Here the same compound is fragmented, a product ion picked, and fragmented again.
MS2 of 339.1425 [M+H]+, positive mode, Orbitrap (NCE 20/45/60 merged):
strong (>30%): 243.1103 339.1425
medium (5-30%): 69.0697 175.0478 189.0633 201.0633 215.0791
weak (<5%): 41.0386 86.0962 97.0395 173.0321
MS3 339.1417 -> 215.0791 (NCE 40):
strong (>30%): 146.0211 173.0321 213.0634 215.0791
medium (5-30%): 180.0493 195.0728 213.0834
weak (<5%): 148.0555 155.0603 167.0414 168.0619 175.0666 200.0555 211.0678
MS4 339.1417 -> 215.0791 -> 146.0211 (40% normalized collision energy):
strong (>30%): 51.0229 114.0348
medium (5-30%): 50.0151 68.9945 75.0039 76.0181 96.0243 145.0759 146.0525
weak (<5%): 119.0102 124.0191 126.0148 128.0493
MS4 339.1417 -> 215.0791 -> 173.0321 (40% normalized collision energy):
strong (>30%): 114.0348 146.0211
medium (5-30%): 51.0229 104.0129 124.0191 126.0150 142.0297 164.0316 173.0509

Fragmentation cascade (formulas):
C16H18F3N4O+ -(C6H8N2O)-> C10H10F3N2+ -(C4H7N)-> C6H3F3N+
C16H18F3N4O+ -(C6H8N2O)-> C10H10F3N2+ -(C3H6)-> C7H4F3N2+
Formula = C16H17F3N4O
Smiles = C1(COc2cnccn2)CCN(c2ccnc(C(F)(F)F)c2)CC1
